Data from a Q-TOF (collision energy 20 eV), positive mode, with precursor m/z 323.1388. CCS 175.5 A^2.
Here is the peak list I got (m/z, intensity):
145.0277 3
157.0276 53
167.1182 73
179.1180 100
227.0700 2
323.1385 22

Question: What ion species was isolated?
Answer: [M+H]+
Question: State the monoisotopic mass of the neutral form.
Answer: 322.1309
Question: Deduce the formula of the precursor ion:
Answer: C14H20ClN6O+
Question: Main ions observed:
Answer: 179.1180 C10H15N2O+, 167.1182 C9H15N2O+, 157.0276 C5H6ClN4+
Question: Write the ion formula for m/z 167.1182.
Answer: C9H15N2O+
Question: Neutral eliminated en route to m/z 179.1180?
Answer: C4H5ClN4
Question: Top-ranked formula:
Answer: C14H19ClN6O
Question: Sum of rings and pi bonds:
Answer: 8
Question: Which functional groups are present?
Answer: pyrazole; pyrimidine; aryl chloride
Question: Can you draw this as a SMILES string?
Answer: CCn1cc(C2OCCC2CNc2ncnc(N)c2Cl)cn1
